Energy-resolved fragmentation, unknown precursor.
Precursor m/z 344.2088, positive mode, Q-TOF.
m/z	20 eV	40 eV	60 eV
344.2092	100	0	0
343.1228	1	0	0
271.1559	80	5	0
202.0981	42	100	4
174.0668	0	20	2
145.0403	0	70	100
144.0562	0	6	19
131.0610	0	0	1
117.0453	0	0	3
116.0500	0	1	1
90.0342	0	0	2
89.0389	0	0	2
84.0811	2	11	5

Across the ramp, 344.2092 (C18H26N5O2+) is the base peak at the low end and 145.0403 (C8H5N2O+) at the high end.
ADDUCT	[M+H]+
FRAGMENTS	271.1559 C15H19N4O+, 202.0981 C11H12N3O+, 174.0668 C9H8N3O+, 145.0403 C8H5N2O+, 144.0562 C8H6N3+, 84.0811 C5H10N+
FORMULA	C18H25N5O2
SMILES	CN(C)C(=O)C1CCCN1CCCNC(=O)c1n[nH]c2ccccc12
